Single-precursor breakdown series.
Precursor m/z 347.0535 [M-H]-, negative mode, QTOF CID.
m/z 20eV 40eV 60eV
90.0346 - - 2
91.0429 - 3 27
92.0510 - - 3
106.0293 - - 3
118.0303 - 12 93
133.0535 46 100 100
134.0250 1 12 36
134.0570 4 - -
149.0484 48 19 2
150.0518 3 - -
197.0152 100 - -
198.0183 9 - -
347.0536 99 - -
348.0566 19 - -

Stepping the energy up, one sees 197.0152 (C8H7NO3S-) lose its lead to 133.0535 (C8H7NO-).
Fragments	197.0152 C8H7NO3S-, 133.0535 C8H7NO-, 118.0303 C7H4NO-, 91.0429 C6H5N-
Formula	C16H16N2O3S2
Smiles	CC(=O)Nc1ccc(S(=O)(=O)N2CCSc3ccccc32)cc1
Name	N-[4-(3,4-dihydro-2H-1,4-benzothiazine-4-sulfonyl)phenyl]acetamide
